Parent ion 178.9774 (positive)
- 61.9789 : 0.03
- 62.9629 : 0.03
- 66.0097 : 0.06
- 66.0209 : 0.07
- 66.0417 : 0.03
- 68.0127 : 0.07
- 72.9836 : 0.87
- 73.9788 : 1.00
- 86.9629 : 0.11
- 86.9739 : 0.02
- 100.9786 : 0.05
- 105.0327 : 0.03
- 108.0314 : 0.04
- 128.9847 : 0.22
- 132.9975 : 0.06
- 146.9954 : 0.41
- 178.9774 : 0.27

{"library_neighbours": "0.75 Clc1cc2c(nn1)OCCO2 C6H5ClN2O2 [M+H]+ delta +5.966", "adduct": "[M+H]+", "candidate_formulas": "C5H4Cl2N2O (+0.3 ppm), C6HF3OS (+0.6 ppm), C4H4ClN2O2P (+1.3 ppm)", "formula": "C5H4Cl2N2O", "precursor_ion": "C5H5Cl2N2O+", "fragments": "128.9847 C4H2ClN2O+, 108.0314 C5H4N2O+", "rdbe": "4", "groups": "methoxy; aryl chloride", "name": "3,6-dichloro-4-methoxypyridazine", "smiles": "COc1cc(Cl)nnc1Cl", "instrument": "Orbitrap ID-X", "collision_energy": "NCE 45%"}
